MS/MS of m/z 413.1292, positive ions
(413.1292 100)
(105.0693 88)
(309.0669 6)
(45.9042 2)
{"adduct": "[M+H]+", "formula": "C25H17FN2O3", "smiles": "O=c1c2ccccc2oc2nc(-c3ccccc3F)n(CCc3ccccc3)c(=O)c12", "instrument": "Orbitrap ID-X", "collision_energy": "20% (normalized)"}
